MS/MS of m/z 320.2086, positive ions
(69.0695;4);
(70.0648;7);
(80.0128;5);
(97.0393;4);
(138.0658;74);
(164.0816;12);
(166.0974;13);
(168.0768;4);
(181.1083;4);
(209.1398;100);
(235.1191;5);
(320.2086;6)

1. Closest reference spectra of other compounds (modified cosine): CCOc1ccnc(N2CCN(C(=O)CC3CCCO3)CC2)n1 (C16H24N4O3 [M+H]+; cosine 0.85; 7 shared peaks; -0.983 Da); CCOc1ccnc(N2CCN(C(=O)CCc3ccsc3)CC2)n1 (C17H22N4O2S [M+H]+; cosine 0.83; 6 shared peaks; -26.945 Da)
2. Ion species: [M+H]+
3. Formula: C16H25N5O2
4. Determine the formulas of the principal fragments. 209.1398 C10H17N4O+, 166.0974 C8H12N3O+, 138.0658 C6H8N3O+
5. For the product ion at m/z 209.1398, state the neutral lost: C6H9NO
6. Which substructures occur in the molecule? urea, piperazine
7. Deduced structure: CCOc1ccc(N2CCN(C(=O)NC3CCCC3)CC2)nn1
8. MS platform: Orbitrap ID-X
9. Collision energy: NCE 20/30/60 merged
